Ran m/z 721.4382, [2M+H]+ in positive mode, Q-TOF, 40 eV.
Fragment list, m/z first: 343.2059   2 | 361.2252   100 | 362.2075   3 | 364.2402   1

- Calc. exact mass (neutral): 360.2161
- What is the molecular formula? C19H28N4O3
- Top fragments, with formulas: 361.2252 C19H29N4O3+
